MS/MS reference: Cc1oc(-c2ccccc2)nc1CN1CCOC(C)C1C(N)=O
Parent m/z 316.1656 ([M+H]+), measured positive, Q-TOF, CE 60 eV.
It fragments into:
M/Z | Intensity | annotation
77.0394 | 0.090 | C6H5+
104.0501 | 1.000 | C7H6N+
172.0761 | 0.053 | C11H10NO+
